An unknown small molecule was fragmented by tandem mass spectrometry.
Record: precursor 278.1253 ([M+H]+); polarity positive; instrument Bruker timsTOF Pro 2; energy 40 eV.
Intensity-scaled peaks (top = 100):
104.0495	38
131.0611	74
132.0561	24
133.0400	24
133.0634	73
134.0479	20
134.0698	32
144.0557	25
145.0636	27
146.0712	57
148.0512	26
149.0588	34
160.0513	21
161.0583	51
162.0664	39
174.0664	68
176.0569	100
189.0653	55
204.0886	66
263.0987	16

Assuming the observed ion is [M+H]+, M is 278.1253 - 1.0073 = 277.1180 Da.
Candidate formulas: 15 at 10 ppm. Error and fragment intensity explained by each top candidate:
C12H15N5O3 +1.9 ppm, 98%
C10H12FN9 -7.0 ppm, 94%
C12H15F4N3 -7.9 ppm, 72%
The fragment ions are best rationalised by C12H15N5O3 (delta +1.9 ppm, RDBE 8).
Explaining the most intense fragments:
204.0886 C9H10N5O+, loss of C3H6O2
176.0569 C7H6N5O+, loss of C5H10O2
161.0583 C10H9O2+, loss of C2H7N5O
160.0513 C8H6N3O+, loss of C4H10N2O2
149.0588 C9H9O2+, loss of C3H7N5O
104.0495 C7H6N+, loss of C5H10N4O3
Result: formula C12H15N5O3, SMILES CCOCC(=O)Nc1ccc(OC)c(-n2cnnn2)c1
